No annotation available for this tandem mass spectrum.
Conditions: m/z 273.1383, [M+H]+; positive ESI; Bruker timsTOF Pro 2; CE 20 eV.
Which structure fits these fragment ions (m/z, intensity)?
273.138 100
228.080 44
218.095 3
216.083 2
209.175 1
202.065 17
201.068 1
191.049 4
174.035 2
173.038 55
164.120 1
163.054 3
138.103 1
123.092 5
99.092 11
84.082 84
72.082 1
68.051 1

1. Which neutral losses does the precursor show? C2H7N (dimethylamine or ethylamine) to 228.080
2. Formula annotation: C11H20N4O2S
3. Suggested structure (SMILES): CCn1cc(S(=O)(=O)N2CC(N(C)C)C2)nc1C
